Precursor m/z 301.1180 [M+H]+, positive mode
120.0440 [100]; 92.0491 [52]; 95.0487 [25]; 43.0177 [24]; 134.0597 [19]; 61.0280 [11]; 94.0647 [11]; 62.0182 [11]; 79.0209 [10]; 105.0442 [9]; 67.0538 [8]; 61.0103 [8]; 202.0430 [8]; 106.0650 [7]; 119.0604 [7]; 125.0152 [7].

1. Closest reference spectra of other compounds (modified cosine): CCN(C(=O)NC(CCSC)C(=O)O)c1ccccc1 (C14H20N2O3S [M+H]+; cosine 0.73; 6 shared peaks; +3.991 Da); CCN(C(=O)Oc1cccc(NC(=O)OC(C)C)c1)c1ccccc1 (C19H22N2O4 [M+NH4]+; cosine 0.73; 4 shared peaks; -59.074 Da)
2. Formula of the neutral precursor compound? C16H16N2O4
3. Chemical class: Benzenoids > Benzene and substituted derivatives
4. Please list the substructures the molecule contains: amide, alcohol, benzene ring
5. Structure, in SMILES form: O=C(Nc1ccccc1)C(O)C(O)C(=O)Nc1ccccc1
6. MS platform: Orbitrap ID-X
7. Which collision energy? NCE 60
